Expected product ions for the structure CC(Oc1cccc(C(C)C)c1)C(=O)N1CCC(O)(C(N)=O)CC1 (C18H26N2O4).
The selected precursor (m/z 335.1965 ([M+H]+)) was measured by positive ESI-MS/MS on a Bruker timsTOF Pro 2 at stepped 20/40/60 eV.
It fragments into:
# > 30 %
335.197 [C18H27N2O4+]	163.113 [C11H15O+]	145.098 [C6H13N2O2+]
# 5–30 %
91.055 [C7H7+]	171.114 [C8H15N2O2+]	125.072 [C6H9N2O+]	121.066 [C8H9O+]	119.087 [C9H11+]	199.109 [C9H15N2O3+]	100.077 [C5H10NO+]	98.061 [C5H8NO+]
